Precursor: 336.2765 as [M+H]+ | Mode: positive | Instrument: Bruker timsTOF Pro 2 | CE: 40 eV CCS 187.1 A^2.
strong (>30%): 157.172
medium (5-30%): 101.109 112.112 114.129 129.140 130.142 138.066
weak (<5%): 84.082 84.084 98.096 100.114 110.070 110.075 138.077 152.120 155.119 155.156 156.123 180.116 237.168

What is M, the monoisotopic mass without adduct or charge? 335.2685. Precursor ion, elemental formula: C18H34N5O+. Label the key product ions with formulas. 157.172 C9H21N2+; 155.119 C8H15N2O+; 138.066 C6H8N3O+; 129.140 C7H17N2+; 114.129 C7H16N+; 112.112 C7H14N+; 101.109 C5H13N2+; 100.114 C6H14N+. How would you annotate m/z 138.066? C6H8N3O+. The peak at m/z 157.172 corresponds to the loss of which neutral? C9H13N3O. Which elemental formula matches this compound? C18H33N5O. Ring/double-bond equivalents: 5. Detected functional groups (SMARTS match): tertiary amine; urea; pyrazole. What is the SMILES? Cc1nn(C(C)C)c(C)c1NC(=O)N1CCCN(CC(C)C)CC1.
